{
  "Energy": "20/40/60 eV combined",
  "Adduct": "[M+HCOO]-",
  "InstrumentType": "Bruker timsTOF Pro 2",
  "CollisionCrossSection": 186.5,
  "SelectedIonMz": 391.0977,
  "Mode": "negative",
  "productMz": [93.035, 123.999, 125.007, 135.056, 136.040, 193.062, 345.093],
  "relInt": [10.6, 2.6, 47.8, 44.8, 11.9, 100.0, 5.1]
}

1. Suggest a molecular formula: C17H18N2O4S
2. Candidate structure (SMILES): NC(=O)c1cccc(OCC(=O)NCCS(=O)c2ccccc2)c1
